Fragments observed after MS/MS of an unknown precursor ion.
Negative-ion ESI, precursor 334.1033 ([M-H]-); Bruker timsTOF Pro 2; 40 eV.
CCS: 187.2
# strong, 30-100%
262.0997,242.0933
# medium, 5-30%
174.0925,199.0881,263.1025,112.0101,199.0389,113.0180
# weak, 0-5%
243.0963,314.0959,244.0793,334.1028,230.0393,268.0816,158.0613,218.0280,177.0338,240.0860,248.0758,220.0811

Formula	C16H18FN3O2S
Smiles	C(=O)(CC(C)C)Nc1ccc(C(=O)Nc2nc(C)cs2)cc1F
Name	3-fluoro-N-(4-methyl-1,3-thiazol-2-yl)-4-(3-methylbutanamido)benzamide
